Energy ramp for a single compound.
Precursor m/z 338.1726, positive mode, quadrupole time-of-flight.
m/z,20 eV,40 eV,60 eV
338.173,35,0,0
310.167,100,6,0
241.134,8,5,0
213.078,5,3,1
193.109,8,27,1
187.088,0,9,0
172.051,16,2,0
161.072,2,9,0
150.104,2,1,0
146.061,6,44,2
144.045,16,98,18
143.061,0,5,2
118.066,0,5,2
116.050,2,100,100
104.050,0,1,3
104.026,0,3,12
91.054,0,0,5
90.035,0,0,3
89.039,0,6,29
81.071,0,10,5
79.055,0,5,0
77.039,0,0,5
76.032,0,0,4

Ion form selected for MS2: [M+H]+. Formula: C17H19N7O. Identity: 1-[2-(1H-1,2,3-triazol-1-yl)benzoyl]-3-[(1H-1,2,4-triazol-1-yl)methyl]piperidine. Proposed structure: O=C(c1ccccc1-n1ccnn1)N1CCCC(Cn2cncn2)C1.
